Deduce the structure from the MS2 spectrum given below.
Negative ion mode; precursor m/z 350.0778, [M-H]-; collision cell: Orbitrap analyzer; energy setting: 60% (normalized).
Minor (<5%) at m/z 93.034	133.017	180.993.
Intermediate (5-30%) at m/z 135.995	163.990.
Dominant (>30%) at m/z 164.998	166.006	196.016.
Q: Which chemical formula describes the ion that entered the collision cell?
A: C15H16ClF3NO3-
Q: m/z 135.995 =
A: C7H3ClN-
Q: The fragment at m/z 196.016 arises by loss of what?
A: C6H9F3O
Q: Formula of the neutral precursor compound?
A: C15H17ClF3NO3
Q: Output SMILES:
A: COCc1cc(Cl)ccc1NC(=O)C1(C(F)(F)F)CCOCC1
